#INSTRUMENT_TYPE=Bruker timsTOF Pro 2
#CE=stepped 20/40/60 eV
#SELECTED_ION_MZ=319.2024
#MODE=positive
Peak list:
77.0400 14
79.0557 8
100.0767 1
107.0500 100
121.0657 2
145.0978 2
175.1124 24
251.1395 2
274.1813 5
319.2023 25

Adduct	[M+H]+
Formula	C18H26N2O3
Smiles	c1ccc(CN2CC(OC)CC2C(N)=O)c(OC2CCCC2)c1
